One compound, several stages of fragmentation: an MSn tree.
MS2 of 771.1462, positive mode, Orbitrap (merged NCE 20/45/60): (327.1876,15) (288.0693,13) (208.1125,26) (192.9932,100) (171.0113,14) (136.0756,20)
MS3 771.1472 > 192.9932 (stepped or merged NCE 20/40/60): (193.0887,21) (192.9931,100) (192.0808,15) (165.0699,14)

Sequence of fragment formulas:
C37H36N2NaO9S3+ -(C30H30N2O6S2)-> C7H6NaO3S+
1. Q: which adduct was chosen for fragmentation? [M+Na]+
2. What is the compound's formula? C37H36N2O9S3
3. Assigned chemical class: Phenylmethylamines
4. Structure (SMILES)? c1ccc(C[N+](CC)=C2C=CC(=C(c3ccc(N(CC)Cc4cccc(S(=O)(=O)[O-])c4)cc3)c3ccccc3S(=O)(=O)O)C=C2)cc1S(=O)(=O)O
5. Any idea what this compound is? Brillant blue
